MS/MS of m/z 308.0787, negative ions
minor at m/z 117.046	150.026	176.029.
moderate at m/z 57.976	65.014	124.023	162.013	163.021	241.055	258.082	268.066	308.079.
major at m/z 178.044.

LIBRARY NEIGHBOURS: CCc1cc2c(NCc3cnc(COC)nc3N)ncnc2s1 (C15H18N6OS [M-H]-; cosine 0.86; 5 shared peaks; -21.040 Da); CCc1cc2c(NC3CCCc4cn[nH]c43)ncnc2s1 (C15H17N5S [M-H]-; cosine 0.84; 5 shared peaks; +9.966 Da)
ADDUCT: [M-H]-
NEUTRAL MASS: 309.0860
FORMULA: C13H13F2N5S
FRAGMENTS: 268.066 C13H10N5S-; 258.082 C12H12N5S-; 178.044 C8H8N3S-; 163.021 C7H5N3S-; 162.013 C7H4N3S-
SMILES: Cc1sc2ncnc(NCc3nccn3C(F)F)c2c1C
INSTRUMENT: Orbitrap ID-X, MSn scans merged into one pseudo-MS2
COLLISION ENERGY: merged NCE 20/30/40/60
